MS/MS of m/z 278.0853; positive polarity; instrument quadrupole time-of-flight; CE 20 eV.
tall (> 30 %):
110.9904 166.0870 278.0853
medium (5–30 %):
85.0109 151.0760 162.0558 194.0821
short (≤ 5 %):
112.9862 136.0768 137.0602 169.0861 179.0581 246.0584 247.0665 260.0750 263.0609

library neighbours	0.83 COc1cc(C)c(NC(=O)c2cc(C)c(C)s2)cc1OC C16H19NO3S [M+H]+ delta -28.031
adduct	[M+H]+
formula	C14H15NO3S
fragments	194.0821 C10H12NO3+; 166.0870 C9H12NO2+; 162.0558 C9H8NO2+; 151.0760 C9H11O2+; 110.9904 C5H3OS+
rdbe	8
smiles	COc1cc(C)c(NC(=O)c2cccs2)cc1OC
